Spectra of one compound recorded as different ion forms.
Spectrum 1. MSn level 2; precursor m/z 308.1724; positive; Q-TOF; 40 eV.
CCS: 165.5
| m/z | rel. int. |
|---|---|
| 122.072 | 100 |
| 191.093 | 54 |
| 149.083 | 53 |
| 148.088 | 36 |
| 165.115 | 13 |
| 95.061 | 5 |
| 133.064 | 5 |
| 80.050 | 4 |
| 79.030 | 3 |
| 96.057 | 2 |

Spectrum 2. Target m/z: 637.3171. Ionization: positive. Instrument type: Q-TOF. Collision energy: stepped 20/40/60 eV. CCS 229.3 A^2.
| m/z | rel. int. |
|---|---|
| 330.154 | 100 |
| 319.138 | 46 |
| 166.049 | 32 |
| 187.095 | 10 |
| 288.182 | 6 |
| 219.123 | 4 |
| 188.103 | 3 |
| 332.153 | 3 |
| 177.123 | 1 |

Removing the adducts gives 307.1651 from 308.1724 as [M+H]+, 307.1639 from 637.3171 as [2M+Na]+.
{"formula": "C14H21N5O3", "fragments": "from the [2M+Na]+ precursor, 330.154 C14H21N5NaO3+; 187.095 C8H12N4Na+; 166.049 C8H8NO3+", "name": "2-({[4-(pyrimidin-2-yl)piperazine-1-carbonyl]amino}methyl)butanoic acid", "smiles": "CCC(CNC(=O)N1CCN(c2ncccn2)CC1)C(=O)O"}
